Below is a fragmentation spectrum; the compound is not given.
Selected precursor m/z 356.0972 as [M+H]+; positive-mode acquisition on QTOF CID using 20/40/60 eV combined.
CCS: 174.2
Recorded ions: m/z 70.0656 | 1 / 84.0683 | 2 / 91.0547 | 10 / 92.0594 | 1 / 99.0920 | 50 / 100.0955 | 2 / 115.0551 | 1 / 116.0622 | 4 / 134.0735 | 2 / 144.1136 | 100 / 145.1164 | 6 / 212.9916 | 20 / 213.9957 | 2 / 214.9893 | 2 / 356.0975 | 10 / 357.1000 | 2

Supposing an [M+H]+ ion, M works out to 356.0972 - 1.0073 = 355.0899 Da.
The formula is C15H22BrN3O2 (+1.1 ppm, RDBE 6).
Proposed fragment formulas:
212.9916 C9H10BrO+, loss of C6H13N3O
144.1136 C6H14N3O+, loss of C9H9BrO
116.0622 C9H8+, loss of C6H15BrN3O2
99.0920 C5H11N2+, loss of C10H12BrNO2
Substructures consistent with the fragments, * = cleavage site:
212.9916 *C(C)(CO)c1ccc(Br)cc1
144.1136 *N1CCN(CC(N)=O)CC1
99.0920 *CN1CCN(*)CC1
Verdict: CC(CO)(c1ccc(Br)cc1)N1CCN(CC(N)=O)CC1 (formula C15H22BrN3O2).
